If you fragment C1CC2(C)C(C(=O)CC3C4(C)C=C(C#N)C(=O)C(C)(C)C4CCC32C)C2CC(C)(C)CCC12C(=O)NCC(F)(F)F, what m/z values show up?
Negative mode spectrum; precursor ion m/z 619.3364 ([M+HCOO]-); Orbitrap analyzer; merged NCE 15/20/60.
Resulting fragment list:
[573.3292 999]|[446.3048 212]|[432.2895 169]|[543.2827 154]|[146.0607 102]|[418.2740 30]|[241.1590 29]|[416.2589 21]|[172.0762 21]|[557.3007 21]
